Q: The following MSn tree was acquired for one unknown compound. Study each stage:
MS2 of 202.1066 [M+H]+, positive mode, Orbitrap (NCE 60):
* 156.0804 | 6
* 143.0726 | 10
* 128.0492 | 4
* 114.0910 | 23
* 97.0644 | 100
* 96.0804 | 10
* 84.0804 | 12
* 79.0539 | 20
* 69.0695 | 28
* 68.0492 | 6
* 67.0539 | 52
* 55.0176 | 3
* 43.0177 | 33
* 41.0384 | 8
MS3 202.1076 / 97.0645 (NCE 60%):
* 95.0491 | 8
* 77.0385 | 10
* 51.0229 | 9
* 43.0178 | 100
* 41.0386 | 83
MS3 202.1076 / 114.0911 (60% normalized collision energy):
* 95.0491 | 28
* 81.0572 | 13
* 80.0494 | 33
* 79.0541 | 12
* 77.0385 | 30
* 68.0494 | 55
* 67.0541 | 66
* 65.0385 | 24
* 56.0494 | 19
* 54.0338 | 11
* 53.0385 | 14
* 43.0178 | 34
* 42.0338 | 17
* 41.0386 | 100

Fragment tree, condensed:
C9H16NO4+, minus C3H7NO3 gives C6H9O+
C9H16NO4+, minus C3H4O3 gives C6H12NO+
So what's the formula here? C9H15NO4
Give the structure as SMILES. CC(=O)NC(C(=O)O)C1CCOCC1
